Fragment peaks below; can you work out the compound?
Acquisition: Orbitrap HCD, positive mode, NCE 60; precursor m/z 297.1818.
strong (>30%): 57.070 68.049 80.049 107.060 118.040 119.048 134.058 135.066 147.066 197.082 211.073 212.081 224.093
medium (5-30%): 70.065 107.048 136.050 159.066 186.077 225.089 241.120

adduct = [M+H]+
formula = C16H20N6
smiles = CC(C)Cn1ncc(Nc2ncnc3[nH]ccc23)c1C1CC1
